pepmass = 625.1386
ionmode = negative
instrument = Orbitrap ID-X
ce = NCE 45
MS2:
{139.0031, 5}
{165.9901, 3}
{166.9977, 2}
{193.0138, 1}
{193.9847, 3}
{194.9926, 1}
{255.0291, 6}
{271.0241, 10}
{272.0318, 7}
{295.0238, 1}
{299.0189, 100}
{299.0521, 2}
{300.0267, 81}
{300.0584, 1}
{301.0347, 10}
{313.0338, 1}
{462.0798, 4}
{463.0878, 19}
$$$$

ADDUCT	[M-H]-
PRECURSOR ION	C27H29O17-
NEUTRAL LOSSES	C6H10O5 (an anhydrohexose) to 463.0878
FORMULA	C27H30O17
CLASS	Flavonoids
NP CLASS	Shikimates and Phenylpropanoids / Flavonoids
SMILES	O=c1c(OC2OC(CO)C(O)C(O)C2O)c(-c2ccc(O)cc2)oc2c(OC3OC(CO)C(O)C(O)C3O)c(O)cc(O)c12
NAME	Linocinamarin
REPORTED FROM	Rhodiola rosea
